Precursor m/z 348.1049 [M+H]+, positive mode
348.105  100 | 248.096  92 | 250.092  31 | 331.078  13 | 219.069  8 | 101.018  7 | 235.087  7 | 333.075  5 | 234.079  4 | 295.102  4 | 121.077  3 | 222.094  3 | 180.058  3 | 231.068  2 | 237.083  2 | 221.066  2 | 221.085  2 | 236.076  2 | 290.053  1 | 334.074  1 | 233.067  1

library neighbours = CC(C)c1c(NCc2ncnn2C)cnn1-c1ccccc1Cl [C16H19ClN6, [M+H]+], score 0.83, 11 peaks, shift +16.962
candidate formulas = C11H21ClF2N3O3P (-0.3 ppm), C15H16F3NO5 (-1.2 ppm), C16H18ClN5S (+1.4 ppm), C15H23Cl2N3S (-3.9 ppm), C18H18FNO3S (-4.4 ppm); 85 CHNOPSFCl formulas within 10 ppm
formula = C16H18ClN5S
fragments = 331.078 C16H16ClN4S+, 248.096 C13H15ClN3+, 235.087 C12H14ClN3+, 219.069 C12H12ClN2+, 101.018 C3H5N2S+
smiles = c1(-n2ncc(NCc3nnc(C)s3)c2C(C)C)ccccc1Cl
instrument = Bruker timsTOF Pro 2
collision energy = 20 eV
ccs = 181.2
